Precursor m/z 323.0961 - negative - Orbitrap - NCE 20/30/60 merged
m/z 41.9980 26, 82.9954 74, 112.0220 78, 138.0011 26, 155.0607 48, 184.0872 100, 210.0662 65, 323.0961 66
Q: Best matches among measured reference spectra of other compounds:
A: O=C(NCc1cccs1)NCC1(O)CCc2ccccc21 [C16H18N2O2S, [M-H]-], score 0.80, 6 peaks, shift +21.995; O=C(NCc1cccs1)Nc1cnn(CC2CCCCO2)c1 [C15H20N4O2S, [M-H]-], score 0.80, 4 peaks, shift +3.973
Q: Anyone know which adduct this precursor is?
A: [M-H]-
Q: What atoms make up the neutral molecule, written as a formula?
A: C17H16N4OS
Q: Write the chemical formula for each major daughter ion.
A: 210.0662 C12H8N3O-; 184.0872 C11H10N3-; 155.0607 C10H7N2-; 112.0220 C5H6NS-; 82.9954 C4H3S-
Q: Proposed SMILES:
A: O=C(NCc1cccs1)NCc1cccnc1-c1cccnc1
